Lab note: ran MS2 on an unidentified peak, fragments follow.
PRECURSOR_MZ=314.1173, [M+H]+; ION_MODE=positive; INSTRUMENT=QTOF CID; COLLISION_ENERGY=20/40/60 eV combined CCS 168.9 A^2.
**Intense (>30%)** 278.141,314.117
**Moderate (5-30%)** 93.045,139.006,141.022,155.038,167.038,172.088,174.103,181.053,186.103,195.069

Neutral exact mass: 313.1094
Assign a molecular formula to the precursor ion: C16H17ClN5+
Base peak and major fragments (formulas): 278.141 C16H16N5+; 195.069 C10H12ClN2+; 186.103 C11H12N3+; 181.053 C9H10ClN2+; 167.038 C8H8ClN2+; 155.038 C7H8ClN2+; 141.022 C6H6ClN2+; 93.045 C5H5N2+
m/z 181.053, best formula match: C9H10ClN2+
What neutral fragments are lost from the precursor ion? ClH (hydrogen chloride) to 278.141
Candidate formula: C16H16ClN5
Number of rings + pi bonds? 11
Functional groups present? aniline nitrogen, pyridine, piperidine, aryl chloride
Structure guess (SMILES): Clc1cnccc1N1CCCC(c2nnc3ccccn23)C1
